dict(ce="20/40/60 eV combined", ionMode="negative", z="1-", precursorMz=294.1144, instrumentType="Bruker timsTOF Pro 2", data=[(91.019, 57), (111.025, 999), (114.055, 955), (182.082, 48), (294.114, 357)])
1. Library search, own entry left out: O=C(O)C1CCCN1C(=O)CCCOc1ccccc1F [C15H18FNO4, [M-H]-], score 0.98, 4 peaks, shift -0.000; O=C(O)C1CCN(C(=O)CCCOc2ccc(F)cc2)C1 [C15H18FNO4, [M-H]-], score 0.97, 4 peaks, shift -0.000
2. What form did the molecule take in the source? [M-H]-
3. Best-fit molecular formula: C15H18FNO4
4. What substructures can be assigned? carboxylic acid; amide; benzene ring; pyrrolidine; aryl fluoride
5. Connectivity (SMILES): O=C(O)C1CCCN1C(=O)CCCOc1cccc(F)c1
